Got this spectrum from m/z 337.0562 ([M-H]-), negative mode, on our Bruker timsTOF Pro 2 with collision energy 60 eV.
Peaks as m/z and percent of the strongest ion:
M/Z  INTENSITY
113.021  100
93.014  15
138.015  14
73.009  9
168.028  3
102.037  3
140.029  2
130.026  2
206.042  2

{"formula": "C16H13ClF2N2O2", "groups": "amide, benzene ring, aryl fluoride, aryl chloride", "smiles": "O=C(NC(C(=O)NC)c1ccc(F)c(F)c1)c1ccccc1Cl", "name": "2-[(2-chlorophenyl)formamido]-2-(3,4-difluorophenyl)-N-methylacetamide"}
